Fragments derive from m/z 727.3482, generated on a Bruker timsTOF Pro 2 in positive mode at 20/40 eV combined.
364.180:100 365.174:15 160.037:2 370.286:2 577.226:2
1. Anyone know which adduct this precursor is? [2M+H]+
2. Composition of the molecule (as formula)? C20H21N5O2
